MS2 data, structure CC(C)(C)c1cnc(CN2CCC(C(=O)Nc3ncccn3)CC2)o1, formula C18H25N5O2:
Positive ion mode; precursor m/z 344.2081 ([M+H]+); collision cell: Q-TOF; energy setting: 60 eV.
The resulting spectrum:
strong (>30%): 96.082 [C6H10N+] 124.077 [C7H10NO+]
medium (5-30%): 108.056 [C5H6N3+] 94.066 [C6H8N+] 176.083 [C9H10N3O+] 112.076 [C6H10NO+] 81.058 [C5H7N+]
weak (<5%): 80.051 [C5H6N+] 84.082 [C5H10N+] 148.051 [C7H6N3O+] 79.055 [C6H7+]
Collision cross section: 191.4
